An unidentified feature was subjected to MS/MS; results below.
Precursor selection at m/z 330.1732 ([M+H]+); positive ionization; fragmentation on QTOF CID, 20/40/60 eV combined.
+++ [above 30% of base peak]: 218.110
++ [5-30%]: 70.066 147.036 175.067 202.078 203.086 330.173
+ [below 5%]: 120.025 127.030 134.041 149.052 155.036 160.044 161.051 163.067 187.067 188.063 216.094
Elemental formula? C17H20FN5O
What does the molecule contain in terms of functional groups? tertiary amine, aniline nitrogen, nitrile, benzene ring, piperazine, aryl fluoride
SMILES: CC(C)c1nc(CN2CCN(c3ccc(C#N)cc3F)CC2)no1
